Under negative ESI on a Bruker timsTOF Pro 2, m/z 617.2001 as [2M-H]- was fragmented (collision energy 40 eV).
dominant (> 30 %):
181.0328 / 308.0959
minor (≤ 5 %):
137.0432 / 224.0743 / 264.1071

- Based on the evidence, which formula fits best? C15H19NO4S
- Formula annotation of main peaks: 308.0959 C15H18NO4S-, 264.1071 C14H18NO2S-, 181.0328 C9H9O2S-
- Structural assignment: O=C(O)CC1CN(C(=O)c2csc3c2CCCC3)CCO1
